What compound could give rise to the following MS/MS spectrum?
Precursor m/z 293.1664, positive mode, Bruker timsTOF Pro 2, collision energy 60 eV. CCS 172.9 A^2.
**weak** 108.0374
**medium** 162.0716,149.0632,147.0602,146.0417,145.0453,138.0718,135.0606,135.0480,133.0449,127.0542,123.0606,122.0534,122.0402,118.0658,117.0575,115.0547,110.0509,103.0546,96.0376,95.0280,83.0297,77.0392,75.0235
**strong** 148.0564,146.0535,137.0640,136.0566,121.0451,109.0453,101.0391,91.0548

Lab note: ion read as [M+H]+, so M = 293.1664 - 1.0073 = 292.1591 Da.
Formula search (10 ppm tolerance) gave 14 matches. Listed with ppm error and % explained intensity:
C9H21FN8S -0.9 ppm, 44%
C16H21FN2O2 +1.4 ppm, 96%
C9H18F2N8O +6.7 ppm, 58%
C14H20F4N2 +9.8 ppm, 38%
Final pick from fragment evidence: C16H21FN2O2, at +1.4 ppm, RDBE 7.
Product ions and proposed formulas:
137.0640 C8H8FN+, loss of C8H14NO2
136.0566 C8H7FN+, loss of C8H15NO2
121.0451 C8H6F+, loss of C8H16N2O2
109.0453 C7H6F+, loss of C9H16N2O2; fluorobenzyl
101.0391 C8H5+, loss of C8H17FN2O2
Product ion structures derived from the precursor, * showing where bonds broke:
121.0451 *CC(*)c1ccc(F)cc1
109.0453 *C(*)c1ccc(F)cc1
Taken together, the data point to O=C(NC1CCCC1)N1CCOC(c2ccc(F)cc2)C1 (C16H21FN2O2).
